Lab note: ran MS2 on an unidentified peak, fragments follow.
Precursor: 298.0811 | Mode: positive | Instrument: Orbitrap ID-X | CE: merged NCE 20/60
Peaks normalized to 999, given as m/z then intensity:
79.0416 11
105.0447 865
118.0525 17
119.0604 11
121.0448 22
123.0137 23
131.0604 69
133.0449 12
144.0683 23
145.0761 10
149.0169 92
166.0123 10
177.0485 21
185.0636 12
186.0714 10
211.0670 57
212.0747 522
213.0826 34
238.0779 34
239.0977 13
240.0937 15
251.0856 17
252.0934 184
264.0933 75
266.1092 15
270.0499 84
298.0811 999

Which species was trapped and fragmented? [M+H]+
Neutral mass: 297.0736
Assign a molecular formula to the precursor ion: C16H13FN3S+
What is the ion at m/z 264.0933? C16H11FN3+
Name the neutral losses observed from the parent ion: C2H4 (ethylene) to 270.0499; H2S (hydrogen sulfide) to 264.0933
Top-ranked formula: C16H12FN3S
What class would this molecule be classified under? Azoles / Imidazoles
What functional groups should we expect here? thioether; benzene ring; pyridine; imidazole; aryl fluoride
Any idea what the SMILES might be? Fc1ccc(-c2nc3n(c2-c2ccncc2)CCS3)cc1
